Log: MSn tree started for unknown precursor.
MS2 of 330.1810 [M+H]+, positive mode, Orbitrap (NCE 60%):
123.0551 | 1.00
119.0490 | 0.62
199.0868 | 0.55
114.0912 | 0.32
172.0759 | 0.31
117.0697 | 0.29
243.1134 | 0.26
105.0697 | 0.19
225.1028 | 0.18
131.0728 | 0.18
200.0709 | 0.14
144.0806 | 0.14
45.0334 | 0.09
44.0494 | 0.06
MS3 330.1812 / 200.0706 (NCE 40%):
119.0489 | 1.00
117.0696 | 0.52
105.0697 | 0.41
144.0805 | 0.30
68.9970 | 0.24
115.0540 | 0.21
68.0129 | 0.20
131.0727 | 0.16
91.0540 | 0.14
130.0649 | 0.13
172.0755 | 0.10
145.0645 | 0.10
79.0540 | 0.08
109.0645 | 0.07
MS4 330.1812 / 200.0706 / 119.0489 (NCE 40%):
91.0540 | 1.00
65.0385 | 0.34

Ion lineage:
C18H24N3O3+, minus C6H14N2O gives C12H10NO2+
- Chemical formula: C18H23N3O3
- Structural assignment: C(=O)(Cc1cc(-c2ccc(C)cc2)on1)NCCN1CCOCC1
